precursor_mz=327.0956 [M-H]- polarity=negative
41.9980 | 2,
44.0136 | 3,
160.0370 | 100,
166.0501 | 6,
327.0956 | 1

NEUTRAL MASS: 328.1035
CANDIDATE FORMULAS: C19H18FO2P (+0.1 ppm), C14H26Cl2O2S (-0.5 ppm), C15H15F3N2O3 (-1.8 ppm); 37 CHNOPSFCl formulas within 5 ppm
FORMULA: C15H15F3N2O3
GROUPS: alcohol; urea; benzene ring; furan; trifluoromethyl
SMILES: O=C(NCCC(O)c1ccco1)Nc1ccc(C(F)(F)F)cc1
INSTRUMENT: Orbitrap ID-X
COLLISION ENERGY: NCE 15%
